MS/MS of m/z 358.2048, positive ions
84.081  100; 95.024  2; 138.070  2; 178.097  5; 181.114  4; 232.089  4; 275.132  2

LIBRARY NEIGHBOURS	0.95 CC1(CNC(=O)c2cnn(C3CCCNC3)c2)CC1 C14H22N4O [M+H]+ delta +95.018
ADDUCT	[M+H]+
NEUTRAL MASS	357.1965
CANDIDATE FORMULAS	C18H31NO4S (+0.4 ppm), C17H29FN3O2P (-1.7 ppm), C19H24FN5O (+2.9 ppm), C22H23N5 (+6.1 ppm); 38 CHNOPSFCl formulas within 10 ppm
FORMULA	C19H24FN5O
NAME	1-(4-fluorophenyl)-4-[1-(piperidin-3-yl)-1H-pyrazole-3-carbonyl]piperazine
SMILES	O=C(c1ccn(C2CCCNC2)n1)N1CCN(c2ccc(F)cc2)CC1
INSTRUMENT	Bruker timsTOF Pro 2
COLLISION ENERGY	40 eV
CCS	191.4
